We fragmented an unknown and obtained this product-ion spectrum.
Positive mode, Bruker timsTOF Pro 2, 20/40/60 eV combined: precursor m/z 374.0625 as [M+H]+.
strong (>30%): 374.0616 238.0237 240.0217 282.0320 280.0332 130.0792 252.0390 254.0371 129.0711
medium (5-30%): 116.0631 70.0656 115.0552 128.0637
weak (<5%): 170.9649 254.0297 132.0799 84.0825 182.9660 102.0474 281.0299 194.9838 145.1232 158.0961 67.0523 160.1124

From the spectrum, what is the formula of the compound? C16H16BrN5O
Tentative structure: N#Cc1ncn(CC(=O)N2CCC(c3ccccc3Br)CC2)n1
